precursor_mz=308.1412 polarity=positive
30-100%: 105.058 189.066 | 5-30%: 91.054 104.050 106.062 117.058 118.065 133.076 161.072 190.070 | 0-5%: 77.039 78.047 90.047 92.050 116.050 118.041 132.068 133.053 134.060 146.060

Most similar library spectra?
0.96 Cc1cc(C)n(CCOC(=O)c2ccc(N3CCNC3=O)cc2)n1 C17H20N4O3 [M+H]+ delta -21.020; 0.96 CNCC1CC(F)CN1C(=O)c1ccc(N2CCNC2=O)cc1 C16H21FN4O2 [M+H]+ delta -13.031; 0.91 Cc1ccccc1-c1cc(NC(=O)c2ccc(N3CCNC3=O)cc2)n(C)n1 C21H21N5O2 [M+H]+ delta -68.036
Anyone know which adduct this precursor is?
[M+H]+
Possible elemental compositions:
C10H21F4N3OS (-0.7 ppm), C15H18FN3O3 (+2.3 ppm), C15H21N3O2S (-5.0 ppm), C10H19ClFN7O (+5.1 ppm); 31 CHNOPSFCl formulas within 10 ppm
What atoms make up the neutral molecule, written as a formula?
C15H18FN3O3
Interpreted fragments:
189.066 C10H9N2O2+; 117.058 C8H7N+; 105.058 C7H7N+
Which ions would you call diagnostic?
77.039 = phenyl
Top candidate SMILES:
N1(C(=O)c2ccc(N3CCNC3=O)cc2)CC(F)CC1CO
Give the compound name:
1-{4-[(2S,4S)-4-fluoro-2-(hydroxymethyl)pyrrolidine-1-carbonyl]phenyl}imidazolidin-2-one
Which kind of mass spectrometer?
Bruker timsTOF Pro 2
Collision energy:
60 eV
Collision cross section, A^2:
173.3
